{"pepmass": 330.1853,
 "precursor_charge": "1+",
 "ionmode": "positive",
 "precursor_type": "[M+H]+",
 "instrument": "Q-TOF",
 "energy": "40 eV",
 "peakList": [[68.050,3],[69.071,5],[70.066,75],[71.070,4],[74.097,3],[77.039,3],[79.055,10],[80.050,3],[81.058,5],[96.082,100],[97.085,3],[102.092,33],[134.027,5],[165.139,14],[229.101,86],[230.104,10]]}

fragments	229.101 C10H17N2O2S+; 134.027 C4H8NO2S+; 102.092 C5H12NO+; 96.082 C6H10N+; 81.058 C5H7N+; 79.055 C6H7+; 70.066 C4H8N+; 69.071 C5H9+
diagnostic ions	70.066 = pyrrolinium (proline/pyrrolidine immonium)
formula	C15H27N3O3S
smiles	CCN(CC)C(=O)C1CCCN1S(=O)(=O)CC(C)(C)CC#N
